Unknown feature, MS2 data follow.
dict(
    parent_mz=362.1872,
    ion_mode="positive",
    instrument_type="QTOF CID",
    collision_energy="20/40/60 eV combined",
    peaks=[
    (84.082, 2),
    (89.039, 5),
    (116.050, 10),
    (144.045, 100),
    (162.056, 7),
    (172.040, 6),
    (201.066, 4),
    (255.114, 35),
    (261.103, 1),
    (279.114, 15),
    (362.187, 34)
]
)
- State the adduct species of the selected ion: [M+H]+
- Formula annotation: C22H23N3O2
- In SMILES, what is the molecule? Cc1ccccc1NC1CCN(C(=O)c2cc(=O)c3ccccc3[nH]2)CC1
